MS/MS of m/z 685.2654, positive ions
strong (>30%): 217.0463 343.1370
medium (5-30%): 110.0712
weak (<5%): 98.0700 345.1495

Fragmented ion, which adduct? [2M+H]+. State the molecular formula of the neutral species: C18H16F2N4O. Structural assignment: Cc1nnc(CNC(=O)c2ccc(-c3ccc(F)cc3)cc2F)n1C. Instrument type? Bruker timsTOF Pro 2. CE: 60 eV. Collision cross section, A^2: 252.3.
